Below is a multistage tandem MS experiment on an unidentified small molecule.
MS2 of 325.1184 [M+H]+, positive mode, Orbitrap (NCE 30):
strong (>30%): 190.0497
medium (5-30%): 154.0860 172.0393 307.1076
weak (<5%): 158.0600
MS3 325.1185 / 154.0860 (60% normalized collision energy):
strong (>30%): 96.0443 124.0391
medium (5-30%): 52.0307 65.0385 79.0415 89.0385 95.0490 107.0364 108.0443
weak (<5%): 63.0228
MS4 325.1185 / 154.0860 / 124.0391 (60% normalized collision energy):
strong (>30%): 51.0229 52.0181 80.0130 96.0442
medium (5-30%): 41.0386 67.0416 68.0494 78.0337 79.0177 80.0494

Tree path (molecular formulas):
C18H17N2O4+, minus C10H5NO2 gives C8H12NO2+, minus C2H6 gives C6H6NO2+
{"formula": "C18H16N2O4", "smiles": "COc1ccc(NC(=O)c2c[nH]c3ccccc3c2=O)c(OC)c1"}
